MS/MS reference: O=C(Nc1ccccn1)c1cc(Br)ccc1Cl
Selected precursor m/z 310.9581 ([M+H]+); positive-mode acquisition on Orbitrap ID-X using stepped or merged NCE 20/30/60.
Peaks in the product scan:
High, over 30%: 310.9581	292.9477	96.0441	216.9058 | Mid, 5 to 30%: 78.0335	128.0020 | Low, up to 5%: 51.0227	206.9205
